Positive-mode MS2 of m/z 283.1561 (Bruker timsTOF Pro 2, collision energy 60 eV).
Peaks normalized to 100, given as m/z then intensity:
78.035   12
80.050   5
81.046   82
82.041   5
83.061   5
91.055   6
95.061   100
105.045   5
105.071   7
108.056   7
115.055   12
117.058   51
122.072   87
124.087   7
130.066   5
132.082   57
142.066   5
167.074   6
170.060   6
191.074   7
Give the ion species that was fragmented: [M+H]+. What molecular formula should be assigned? C16H18N4O. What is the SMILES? CNc1nc(C)cc(C(=O)N2CCc3cccc(C)c32)n1.
